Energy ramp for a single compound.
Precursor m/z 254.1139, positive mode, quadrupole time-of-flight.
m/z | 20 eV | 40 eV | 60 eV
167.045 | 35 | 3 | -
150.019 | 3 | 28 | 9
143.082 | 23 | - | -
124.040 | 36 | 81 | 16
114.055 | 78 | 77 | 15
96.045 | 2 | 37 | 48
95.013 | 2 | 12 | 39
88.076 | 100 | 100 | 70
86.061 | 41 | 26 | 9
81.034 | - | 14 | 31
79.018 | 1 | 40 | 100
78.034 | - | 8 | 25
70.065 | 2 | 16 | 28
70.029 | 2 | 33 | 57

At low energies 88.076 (C4H10NO+) dominates the spectrum; 79.018 (C5H3O+) does so at high energies.
{"adduct": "[M+H]+", "fragments": "167.045 C7H7N2O3+; 150.019 C7H4NO3+; 143.082 C6H11N2O2+; 124.040 C6H6NO2+; 114.055 C5H8NO2+; 96.045 C5H6NO+; 95.013 C5H3O2+; 88.076 C4H10NO+", "formula": "C11H15N3O4", "smiles": "N1(C(=O)NCc2ccc(C(N)=O)o2)CCOCC1"}
